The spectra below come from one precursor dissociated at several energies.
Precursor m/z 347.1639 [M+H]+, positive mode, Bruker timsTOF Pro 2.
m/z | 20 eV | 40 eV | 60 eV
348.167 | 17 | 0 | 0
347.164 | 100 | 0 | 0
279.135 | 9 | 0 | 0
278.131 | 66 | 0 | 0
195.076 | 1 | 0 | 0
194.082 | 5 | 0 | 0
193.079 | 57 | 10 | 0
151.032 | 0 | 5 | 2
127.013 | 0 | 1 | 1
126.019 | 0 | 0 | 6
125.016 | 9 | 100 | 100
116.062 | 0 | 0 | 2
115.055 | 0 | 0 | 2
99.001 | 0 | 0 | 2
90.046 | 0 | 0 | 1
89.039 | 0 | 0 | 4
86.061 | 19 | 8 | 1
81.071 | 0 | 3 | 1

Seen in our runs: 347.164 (C18H24ClN4O+) tops the low-energy scan, 125.016 (C7H6Cl+) tops the high-energy scan.
Question: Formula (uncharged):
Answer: C18H23ClN4O
Question: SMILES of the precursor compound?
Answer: CN(C(=O)CCn1cncn1)C(c1ccc(Cl)cc1)C1CCCC1
